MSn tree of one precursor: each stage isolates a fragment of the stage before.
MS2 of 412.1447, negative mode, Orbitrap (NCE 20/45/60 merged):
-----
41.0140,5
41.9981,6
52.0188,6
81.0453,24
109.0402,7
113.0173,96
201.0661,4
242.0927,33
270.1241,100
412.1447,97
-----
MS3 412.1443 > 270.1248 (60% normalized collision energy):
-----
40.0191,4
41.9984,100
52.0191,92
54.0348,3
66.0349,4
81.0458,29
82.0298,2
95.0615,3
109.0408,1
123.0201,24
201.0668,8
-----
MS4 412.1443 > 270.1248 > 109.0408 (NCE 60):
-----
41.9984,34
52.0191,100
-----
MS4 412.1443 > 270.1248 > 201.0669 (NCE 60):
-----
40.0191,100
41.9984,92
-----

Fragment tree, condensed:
C20H22N5O3S- -(C5H6N2OS)-> C15H16N3O2- -(C10H11NO)-> C5H5N2O-
C20H22N5O3S- -(C5H6N2OS)-> C15H16N3O2- -(C4H7N)-> C11H9N2O2-
Q: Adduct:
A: [M-H]-
Q: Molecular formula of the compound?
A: C20H23N5O3S
Q: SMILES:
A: Cc1csc(NC(=O)CN2CCC3(CC2)NC(=O)N(Cc2ccccc2)C3=O)n1
